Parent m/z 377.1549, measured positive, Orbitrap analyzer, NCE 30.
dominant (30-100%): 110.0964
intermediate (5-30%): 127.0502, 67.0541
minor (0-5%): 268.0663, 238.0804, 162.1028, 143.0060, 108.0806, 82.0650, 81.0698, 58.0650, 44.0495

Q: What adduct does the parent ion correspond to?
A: [M+H]+
Q: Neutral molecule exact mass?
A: 376.1466
Q: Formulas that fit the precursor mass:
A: C18H27Cl2FN2O (-2.2 ppm), C19H22ClFN4O (+2.7 ppm), C27H20O2 (+3.4 ppm); 52 CHNOPSFCl formulas within 5 ppm
Q: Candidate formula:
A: C19H22ClFN4O
Q: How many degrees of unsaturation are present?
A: 10
Q: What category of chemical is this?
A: Organic acids and derivatives > Carboxylic acids and derivatives > Carboxylic acid derivatives
Q: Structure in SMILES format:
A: CN1CC2C(C1)C2CN(Cc1ccc(F)c(Cl)c1)C(=O)c1cn(C)cn1
